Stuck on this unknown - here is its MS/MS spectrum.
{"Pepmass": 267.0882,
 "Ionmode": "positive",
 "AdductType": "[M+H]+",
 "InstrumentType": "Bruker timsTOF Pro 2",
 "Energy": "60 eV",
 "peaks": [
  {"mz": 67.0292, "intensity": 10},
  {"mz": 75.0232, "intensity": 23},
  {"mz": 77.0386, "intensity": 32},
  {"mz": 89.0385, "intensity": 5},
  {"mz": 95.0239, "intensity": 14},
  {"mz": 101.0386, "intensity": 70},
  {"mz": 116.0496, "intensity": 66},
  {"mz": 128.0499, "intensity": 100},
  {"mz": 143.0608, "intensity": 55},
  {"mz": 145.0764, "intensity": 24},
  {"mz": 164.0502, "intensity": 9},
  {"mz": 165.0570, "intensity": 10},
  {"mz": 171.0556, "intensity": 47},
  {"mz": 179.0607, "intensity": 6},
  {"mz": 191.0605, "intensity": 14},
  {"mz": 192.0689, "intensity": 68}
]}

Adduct [M+H]+ -> M = 267.0882 - 1.0073 = 266.0809 Da
Of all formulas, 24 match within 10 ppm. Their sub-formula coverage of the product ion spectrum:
C6H12ClFN8O +1.0 ppm, 77%
C14H10N4O2 +2.1 ppm, 100%
C11H11FN4O3 -2.2 ppm, 98%
C12H15N2O3P -4.2 ppm, 83%
C9H11ClN8 +5.3 ppm, 81%
The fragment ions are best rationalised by C14H10N4O2 (delta +2.1 ppm, RDBE 12).
Fragment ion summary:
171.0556 C10H7N2O+, loss of C4H4N2O
145.0764 C9H9N2+, loss of C5H2N2O2
143.0608 C9H7N2+, loss of C5H4N2O2
128.0499 C9H6N+, loss of C5H5N3O2
95.0239 C4H3N2O+, loss of C10H8N2O
77.0386 C6H5+, loss of C8H6N4O2; phenyl
67.0292 C3H3N2+, loss of C11H8N2O2
Proposed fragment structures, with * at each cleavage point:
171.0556 *C(=O)Nc1cccc2cccnc12
145.0764 *Nc1cccc2cccnc12
143.0608 *Nc1cccc2cccnc12
128.0499 *c1cccc2cccnc12
Everything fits c12cccnc1c(NC(=O)c1ccc(=O)[nH]n1)ccc2, a C14H10N4O2 molecule.
